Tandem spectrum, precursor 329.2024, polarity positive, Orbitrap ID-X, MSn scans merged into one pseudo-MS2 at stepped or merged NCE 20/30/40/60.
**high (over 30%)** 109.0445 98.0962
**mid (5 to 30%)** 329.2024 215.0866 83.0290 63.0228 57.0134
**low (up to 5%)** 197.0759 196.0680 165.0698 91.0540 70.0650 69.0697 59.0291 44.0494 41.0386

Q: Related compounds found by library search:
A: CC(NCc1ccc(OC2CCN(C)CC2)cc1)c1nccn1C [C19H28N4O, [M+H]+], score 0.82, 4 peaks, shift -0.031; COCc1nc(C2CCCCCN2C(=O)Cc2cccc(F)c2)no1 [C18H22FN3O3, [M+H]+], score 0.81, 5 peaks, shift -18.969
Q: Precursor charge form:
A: [M+H]+
Q: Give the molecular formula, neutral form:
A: C20H25FN2O
Q: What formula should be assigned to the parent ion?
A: C20H26FN2O+
Q: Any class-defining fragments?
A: 109.0445 = fluorobenzyl; 91.0540 = benzyl/tropylium
Q: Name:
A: 1-{2-[(2-fluorobenzyl)oxy]phenyl}-N-(piperidin-4-ylmethyl)methanamine
Q: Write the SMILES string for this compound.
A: c1cccc(CNCC2CCNCC2)c1OCc1ccccc1F
